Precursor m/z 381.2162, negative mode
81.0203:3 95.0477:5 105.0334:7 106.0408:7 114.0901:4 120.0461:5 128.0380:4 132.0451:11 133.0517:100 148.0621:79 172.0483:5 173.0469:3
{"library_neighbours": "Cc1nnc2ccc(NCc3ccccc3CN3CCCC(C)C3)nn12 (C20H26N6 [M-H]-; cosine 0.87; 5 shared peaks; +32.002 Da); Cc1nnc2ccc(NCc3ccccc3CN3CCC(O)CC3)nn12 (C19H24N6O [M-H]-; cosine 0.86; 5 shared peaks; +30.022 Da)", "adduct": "[M-H]-", "formula": "C19H26N8O", "fragments": "133.0517 C6H5N4-, 128.0380 C8H4N2-, 106.0408 C5H4N3-", "smiles": "c1cc(NCC2CC(=O)N(C(C)(C)C)C2c2cnn(C)c2)nn2c(C)nnc12", "instrument": "Bruker timsTOF Pro 2", "collision_energy": "60 eV", "ccs": "204.3"}
